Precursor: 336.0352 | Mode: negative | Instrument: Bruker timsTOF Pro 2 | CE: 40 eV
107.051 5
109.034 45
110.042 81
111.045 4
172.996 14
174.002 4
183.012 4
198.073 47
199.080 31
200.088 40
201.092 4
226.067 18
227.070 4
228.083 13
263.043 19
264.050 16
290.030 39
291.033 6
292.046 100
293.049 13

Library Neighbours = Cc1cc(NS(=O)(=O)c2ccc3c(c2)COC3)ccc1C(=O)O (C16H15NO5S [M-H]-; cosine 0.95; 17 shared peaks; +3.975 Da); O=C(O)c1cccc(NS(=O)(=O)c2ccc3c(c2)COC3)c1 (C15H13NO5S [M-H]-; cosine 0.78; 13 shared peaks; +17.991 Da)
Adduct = [M-H]-
Neutral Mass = 337.0420
Formula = C15H12FNO5S
Fragments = 292.046 C14H11FNO3S-; 290.030 C14H9FNO3S-; 264.050 C13H11FNO2S-; 263.043 C13H10FNO2S-; 183.012 C8H7O3S-; 172.996 C6H4FNO2S-; 110.042 C6H5FN-
Rdbe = 10
Name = 2-(1,3-dihydro-2-benzofuran-5-sulfonamido)-5-fluorobenzoic acid
Smiles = O=C(O)c1cc(F)ccc1NS(=O)(=O)c1ccc2c(c1)COC2
